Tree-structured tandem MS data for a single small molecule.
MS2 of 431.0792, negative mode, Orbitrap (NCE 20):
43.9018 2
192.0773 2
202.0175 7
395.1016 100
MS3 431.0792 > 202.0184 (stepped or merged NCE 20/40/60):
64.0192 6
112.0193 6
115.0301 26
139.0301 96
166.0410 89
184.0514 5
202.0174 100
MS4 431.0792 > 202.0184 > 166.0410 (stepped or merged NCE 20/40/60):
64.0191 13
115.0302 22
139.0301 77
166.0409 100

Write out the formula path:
C19H17Cl2N6O2- -(C9H12ClN3O2)-> C10H5ClN3- -(ClH)-> C10H4N3-
- Note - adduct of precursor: [M+Cl]-
- Write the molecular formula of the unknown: C19H17ClN6O2
- Canonical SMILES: CC(=O)c1cc(C(=O)NC(C)Cn2ccc(-c3ccc(C#N)c(Cl)c3)n2)[nH]n1
